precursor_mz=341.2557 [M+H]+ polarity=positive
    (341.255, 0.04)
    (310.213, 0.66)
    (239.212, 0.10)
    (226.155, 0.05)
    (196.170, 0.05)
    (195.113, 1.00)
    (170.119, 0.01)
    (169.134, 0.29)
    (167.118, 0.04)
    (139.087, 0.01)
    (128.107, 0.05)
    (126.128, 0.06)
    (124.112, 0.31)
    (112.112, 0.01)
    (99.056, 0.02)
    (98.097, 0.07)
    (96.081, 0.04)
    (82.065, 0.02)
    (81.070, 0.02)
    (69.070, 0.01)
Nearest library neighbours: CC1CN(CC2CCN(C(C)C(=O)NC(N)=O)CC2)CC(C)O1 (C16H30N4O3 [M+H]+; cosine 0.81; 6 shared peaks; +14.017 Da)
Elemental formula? C17H32N4O3
Annotation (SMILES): CNC(=O)NC(=O)C(C)N1CCC(CN2CC(C)OC(C)C2)CC1
MS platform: Bruker timsTOF Pro 2
CE: 20/40/60 eV combined
CCS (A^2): 181.6
